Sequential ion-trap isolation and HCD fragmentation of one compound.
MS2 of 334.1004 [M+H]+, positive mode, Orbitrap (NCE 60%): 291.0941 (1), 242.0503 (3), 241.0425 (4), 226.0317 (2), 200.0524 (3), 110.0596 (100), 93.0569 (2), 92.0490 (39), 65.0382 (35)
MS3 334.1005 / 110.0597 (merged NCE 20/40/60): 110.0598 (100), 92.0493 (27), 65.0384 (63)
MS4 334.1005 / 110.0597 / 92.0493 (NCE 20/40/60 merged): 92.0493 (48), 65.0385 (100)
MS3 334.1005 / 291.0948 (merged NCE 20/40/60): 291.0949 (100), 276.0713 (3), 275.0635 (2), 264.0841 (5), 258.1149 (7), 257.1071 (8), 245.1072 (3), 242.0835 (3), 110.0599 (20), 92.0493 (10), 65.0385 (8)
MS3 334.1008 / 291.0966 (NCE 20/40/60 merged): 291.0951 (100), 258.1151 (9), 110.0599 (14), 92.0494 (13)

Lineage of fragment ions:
C19H16N3OS+, minus CHNO gives C18H15N2S+
C19H16N3OS+, minus CHNO gives C18H15N2S+
1. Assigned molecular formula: C19H15N3OS
2. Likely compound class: Organoheterocyclic compounds > Thienopyrimidines
3. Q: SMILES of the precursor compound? Cc1ccc(-c2csc3c(=O)n(Cc4ccccn4)cnc23)cc1
4. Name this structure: 7-(4-METHYLPHENYL)-3-[(PYRIDIN-2-YL)METHYL]-3H,4H-THIENO[3,2-D]PYRIMIDIN-4-ONE
